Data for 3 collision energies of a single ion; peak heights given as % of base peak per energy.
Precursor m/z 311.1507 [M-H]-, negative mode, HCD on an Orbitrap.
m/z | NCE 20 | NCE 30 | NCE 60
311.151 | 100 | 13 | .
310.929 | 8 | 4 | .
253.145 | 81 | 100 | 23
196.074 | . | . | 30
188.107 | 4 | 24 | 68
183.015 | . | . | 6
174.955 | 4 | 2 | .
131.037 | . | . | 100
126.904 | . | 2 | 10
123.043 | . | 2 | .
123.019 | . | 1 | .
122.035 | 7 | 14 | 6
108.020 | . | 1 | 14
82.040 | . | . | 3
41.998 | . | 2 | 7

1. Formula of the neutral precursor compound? C17H20N4O2
2. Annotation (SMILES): CC(C)Cn1ccc2c(OCC(=O)Nc3ccn[nH]3)cccc21
